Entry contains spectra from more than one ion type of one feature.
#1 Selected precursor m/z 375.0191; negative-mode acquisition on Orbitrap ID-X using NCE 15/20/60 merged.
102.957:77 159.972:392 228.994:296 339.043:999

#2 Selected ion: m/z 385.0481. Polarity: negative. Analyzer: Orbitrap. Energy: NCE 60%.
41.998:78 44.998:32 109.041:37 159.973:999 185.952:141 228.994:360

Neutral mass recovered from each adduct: 340.0497 from 375.0191 as [M+Cl]-; 340.0499 from 385.0481 as [M+HCOO]-.
1. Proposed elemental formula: C14H14Cl2N4O2
2. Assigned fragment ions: from the [M+Cl]- precursor, 339.043 C14H13Cl2N4O2-; 228.994 C9H7Cl2N2O-
3. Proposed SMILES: Cc1noc(C2CN(CC(=O)Nc3ccc(Cl)c(Cl)c3)C2)n1
